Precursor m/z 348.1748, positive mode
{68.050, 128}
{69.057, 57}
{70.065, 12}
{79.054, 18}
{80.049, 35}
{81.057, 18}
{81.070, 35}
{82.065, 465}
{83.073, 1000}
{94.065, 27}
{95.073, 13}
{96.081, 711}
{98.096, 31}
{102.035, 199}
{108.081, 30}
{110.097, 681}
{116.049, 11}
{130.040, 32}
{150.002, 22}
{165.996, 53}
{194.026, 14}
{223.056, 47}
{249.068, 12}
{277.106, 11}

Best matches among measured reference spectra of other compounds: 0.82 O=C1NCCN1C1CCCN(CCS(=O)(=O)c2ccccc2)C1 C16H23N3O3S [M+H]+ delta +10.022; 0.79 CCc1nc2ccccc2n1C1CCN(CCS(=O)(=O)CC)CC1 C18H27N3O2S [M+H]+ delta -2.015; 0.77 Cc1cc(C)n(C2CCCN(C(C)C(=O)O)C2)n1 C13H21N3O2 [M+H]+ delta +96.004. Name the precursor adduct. [M+H]+. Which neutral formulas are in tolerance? C15H26FN3O3S (-1.1 ppm), C18H25N3O2S (+2.2 ppm), C15H23F6NO (-2.5 ppm), C12H27F2N3O4S (-4.4 ppm), C15H29N3O2S2 (-7.5 ppm); 51 CHNOPSFCl formulas within 10 ppm. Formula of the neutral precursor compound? C18H25N3O2S. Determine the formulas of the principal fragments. 110.097 C7H12N+, 96.081 C6H10N+, 83.073 C5H9N+. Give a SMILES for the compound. N#Cc1ccc(S(=O)(=O)CCN2CCCC(N3CCCC3)C2)cc1. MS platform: Bruker timsTOF Pro 2. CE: 60 eV. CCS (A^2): 181.4.
